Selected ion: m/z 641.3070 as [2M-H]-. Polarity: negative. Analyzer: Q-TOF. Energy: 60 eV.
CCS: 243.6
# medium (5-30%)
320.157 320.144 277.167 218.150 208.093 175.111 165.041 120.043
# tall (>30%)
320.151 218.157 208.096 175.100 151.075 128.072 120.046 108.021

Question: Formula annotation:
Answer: C17H23NO5
Question: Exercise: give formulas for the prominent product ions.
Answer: 218.157 C14H20NO-; 128.072 C6H10NO2-; 120.046 C7H6NO-
Question: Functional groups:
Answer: carboxylic acid, amide, benzene ring, piperidine
Question: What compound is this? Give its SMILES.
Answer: N1(C(=O)COc2ccc(OCCC)cc2)CCCC(C(=O)O)C1
